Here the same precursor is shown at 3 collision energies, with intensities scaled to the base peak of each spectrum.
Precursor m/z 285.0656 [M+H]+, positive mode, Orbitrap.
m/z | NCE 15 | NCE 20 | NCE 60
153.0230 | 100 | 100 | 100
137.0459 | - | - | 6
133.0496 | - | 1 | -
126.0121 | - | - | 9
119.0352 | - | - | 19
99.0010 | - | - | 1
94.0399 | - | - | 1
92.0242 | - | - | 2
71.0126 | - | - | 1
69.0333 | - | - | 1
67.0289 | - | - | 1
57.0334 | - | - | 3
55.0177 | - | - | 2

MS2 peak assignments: 153.0230 C5H5N4S+. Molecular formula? C10H12N4O4S. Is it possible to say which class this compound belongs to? Nucleosides, nucleotides, and analogues > Purine nucleosides. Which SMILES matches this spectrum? OCC1OC(n2cnc3c(=S)nc[nH]c32)C(O)C1O.
